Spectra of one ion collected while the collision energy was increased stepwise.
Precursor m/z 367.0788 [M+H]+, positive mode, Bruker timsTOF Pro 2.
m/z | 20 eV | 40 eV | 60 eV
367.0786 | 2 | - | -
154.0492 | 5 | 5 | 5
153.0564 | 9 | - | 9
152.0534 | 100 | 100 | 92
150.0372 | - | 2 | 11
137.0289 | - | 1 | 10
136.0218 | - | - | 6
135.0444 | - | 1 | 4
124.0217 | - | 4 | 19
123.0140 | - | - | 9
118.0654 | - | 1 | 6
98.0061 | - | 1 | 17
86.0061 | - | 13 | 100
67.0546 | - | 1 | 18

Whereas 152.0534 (C8H10NS+) is the most intense fragment under gentle conditions, 86.0061 (C3H4NS+) prevails under harsh ones.
1. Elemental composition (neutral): C16H18N2O4S2
2. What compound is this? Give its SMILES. O=S(=O)(NC1(c2nccs2)CCCC1)c1ccc2c(c1)OCCO2
